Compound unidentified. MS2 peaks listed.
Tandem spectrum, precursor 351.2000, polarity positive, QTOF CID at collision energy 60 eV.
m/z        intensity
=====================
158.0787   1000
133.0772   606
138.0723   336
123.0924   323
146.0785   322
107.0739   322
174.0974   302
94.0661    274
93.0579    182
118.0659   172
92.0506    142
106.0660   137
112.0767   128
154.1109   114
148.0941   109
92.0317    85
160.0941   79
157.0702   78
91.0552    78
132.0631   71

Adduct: [M+H]+
What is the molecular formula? C18H24F2N4O
Structure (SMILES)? Cc1nc2ccccc2n1CCNC(=O)C1CCN(CC(F)F)CC1
